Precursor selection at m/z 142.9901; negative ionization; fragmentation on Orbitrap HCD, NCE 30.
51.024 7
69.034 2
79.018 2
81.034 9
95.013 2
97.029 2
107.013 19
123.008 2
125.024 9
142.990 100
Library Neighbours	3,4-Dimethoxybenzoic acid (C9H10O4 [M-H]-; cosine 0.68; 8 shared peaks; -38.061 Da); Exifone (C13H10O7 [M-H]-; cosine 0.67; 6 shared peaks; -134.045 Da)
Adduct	[M-H]-
Formula	C6H5ClO2
Class	Benzenediols
Name	4-Chlorocatechol
Smiles	Oc1ccc(Cl)cc1O
